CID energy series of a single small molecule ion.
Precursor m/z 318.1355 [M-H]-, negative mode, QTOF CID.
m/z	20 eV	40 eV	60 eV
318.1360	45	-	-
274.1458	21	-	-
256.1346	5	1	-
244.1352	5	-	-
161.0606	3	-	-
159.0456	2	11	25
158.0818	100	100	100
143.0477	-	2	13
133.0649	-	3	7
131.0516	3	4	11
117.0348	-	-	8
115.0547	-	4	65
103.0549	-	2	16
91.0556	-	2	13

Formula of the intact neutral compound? C17H21NO5
Putative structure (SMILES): C1COCCC1N(CC(=O)O)C(=O)CC1OCc2ccccc21
Molecule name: 2-[2-(1,3-dihydro-2-benzofuran-1-yl)-N-(oxan-4-yl)acetamido]acetic acid
